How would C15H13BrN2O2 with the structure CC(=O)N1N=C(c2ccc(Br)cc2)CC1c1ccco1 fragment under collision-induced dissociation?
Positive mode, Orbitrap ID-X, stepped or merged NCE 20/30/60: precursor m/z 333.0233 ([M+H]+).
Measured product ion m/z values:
≤ 5 %: 117.0569 [C8H7N+], 167.0728 [C12H9N+], 195.9755 [C8H7BrN+]. 5–30 %: 273.9864 [C13H9BrNO+], 291.0130 [C13H12BrN2O+], 333.0232 [C15H14BrN2O2+]. > 30 %: 144.0679 [C9H8N2+], 222.9866 [C9H8BrN2+].
